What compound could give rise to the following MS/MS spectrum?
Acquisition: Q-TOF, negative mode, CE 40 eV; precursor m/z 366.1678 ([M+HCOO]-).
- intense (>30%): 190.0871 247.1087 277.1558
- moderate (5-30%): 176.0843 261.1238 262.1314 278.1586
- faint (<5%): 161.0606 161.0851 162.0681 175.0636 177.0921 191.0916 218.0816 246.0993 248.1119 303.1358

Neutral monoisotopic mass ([M+HCOO]-): 366.1678 - 44.9982 = 321.1696 Da
Accurate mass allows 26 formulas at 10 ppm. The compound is C16H23N3O4 (+2.3 ppm, 7 rings plus double bonds).
Sub-formulas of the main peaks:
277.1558 C15H21N2O3-, loss of C2H3NO3
261.1238 C14H17N2O3-, loss of C3H7NO3
247.1087 C13H15N2O3-, loss of C4H9NO3
190.0871 C11H12NO2-, loss of C6H12N2O4
177.0921 C11H13O2-, loss of C6H11N3O4
175.0636 C10H9NO2-, loss of C7H15N2O4
161.0606 C10H9O2-, loss of C7H15N3O4
Annotated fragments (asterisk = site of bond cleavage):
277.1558 *NC(C)C(=O)NCc1cc(CC=C)c(OC)c(OC)c1
247.1087 *Cc1cc(CNC(=O)C(C)N*)cc(OC)c1OC
177.0921 *c1cc(CC=C)c(OC)c(OC)c1
We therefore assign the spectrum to c1(CNC(=O)C(C)NC(N)=O)cc(CC=C)c(OC)c(OC)c1, a compound of formula C16H23N3O4.
